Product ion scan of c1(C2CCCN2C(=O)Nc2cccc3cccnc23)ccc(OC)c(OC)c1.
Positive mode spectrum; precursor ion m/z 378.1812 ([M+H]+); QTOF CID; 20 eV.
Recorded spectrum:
strong (>30%): 171.0561 [C10H7N2O+] 208.1339 [C12H18NO2+]
medium (5-30%): 145.0768 [C9H9N2+] 165.0554 191.1075 [C12H15O2+] 378.1808 [C22H24N3O3+]
weak (<5%): 234.1129 [C13H16NO3+]
CCS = 189.6
